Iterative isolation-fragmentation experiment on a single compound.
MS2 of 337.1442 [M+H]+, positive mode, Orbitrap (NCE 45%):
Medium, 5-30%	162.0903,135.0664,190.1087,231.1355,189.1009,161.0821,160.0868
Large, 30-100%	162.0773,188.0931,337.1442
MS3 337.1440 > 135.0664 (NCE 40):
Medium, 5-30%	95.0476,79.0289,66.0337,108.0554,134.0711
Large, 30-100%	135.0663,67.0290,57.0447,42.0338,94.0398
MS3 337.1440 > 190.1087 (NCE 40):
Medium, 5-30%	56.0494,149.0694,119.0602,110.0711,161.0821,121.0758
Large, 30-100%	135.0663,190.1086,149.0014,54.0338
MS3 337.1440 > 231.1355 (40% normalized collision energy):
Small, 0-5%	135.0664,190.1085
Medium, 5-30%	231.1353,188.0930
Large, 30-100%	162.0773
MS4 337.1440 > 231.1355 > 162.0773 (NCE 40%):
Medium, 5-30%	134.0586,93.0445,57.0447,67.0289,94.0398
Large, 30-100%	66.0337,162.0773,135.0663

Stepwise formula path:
C14H21N6O2S+ -(C8H14N2O2S)-> C6H7N4+
C14H21N6O2S+ -(C5H9NO2S)-> C9H12N5+
C14H21N6O2S+ -(C3H6O2S)-> C11H15N6+ -(C4H7N)-> C7H8N5+
- Which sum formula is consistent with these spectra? C14H20N6O2S
- What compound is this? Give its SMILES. Cc1nnc2ccc(N3CC(CN(C)S(=O)(=O)C4CC4)C3)nn12
